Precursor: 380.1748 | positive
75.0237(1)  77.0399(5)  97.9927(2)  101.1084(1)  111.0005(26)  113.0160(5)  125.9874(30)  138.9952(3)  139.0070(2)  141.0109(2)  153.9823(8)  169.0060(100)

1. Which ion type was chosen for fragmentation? [M+H]+
2. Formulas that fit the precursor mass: C12H26ClN9OS (+1.5 ppm), C10H19F6N9 (+2.0 ppm), C19H26ClN3O3 (+3.3 ppm), C22H22FN3O2 (-5.5 ppm); 76 CHNOPSFCl formulas within 10 ppm
3. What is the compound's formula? C19H26ClN3O3
4. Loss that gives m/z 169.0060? C11H21N3O
5. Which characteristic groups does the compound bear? amide, methoxy, tertiary amine, benzene ring, piperidine, piperazine, aryl chloride
6. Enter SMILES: O(C)c1cc(Cl)ccc1C(=O)N1CCC(C(=O)N2CCN(C)CC2)CC1
7. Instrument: Bruker timsTOF Pro 2
8. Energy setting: 60 eV
9. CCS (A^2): 187.3
